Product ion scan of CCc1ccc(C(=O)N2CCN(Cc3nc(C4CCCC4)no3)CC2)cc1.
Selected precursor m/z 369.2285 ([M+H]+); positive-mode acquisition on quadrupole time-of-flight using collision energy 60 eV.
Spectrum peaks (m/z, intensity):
DOMINANT, > 30 %: 105.071 [C8H9+] / 133.066 [C9H9O+]
INTERMEDIATE, 5–30 %: 77.039 [C6H5+] / 79.055 [C6H7+] / 103.055 [C8H7+]
